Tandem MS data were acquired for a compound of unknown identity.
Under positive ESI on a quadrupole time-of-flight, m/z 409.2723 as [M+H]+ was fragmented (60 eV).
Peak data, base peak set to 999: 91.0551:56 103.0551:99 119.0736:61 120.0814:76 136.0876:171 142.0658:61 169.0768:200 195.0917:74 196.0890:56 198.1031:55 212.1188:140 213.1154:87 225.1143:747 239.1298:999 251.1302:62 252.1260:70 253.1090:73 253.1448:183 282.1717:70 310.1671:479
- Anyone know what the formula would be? C23H32N6O
- Which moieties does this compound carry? lactam, tertiary amine, benzene ring, piperidine, piperazine, pyrimidine
- Give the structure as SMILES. CC1CCN(C(CNc2cc(N3CCN(C)C(=O)C3)ncn2)c2ccccc2)CC1
